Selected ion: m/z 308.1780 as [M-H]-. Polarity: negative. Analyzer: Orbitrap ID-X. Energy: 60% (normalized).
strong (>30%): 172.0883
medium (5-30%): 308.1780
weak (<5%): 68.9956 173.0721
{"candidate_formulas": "C18H28ClNO (-2.2 ppm), C11H25ClFN7 (+2.8 ppm), C19H23N3O (+3.8 ppm); 7 CHNOPSFCl formulas within 5 ppm", "formula": "C19H23N3O", "class": "Diazanaphthalenes / Benzodiazines", "smiles": "Cc1nc2ccc(NC(=O)CC3CC4CCC3C4)cc2nc1C"}
